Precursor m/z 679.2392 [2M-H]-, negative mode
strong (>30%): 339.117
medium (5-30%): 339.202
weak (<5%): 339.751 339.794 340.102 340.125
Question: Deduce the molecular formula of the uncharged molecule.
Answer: C16H18F2N2O4
Question: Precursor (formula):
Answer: C32H35F4N4O8-
Question: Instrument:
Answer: Bruker timsTOF Pro 2
Question: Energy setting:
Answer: 20 eV
Question: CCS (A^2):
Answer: 284.3
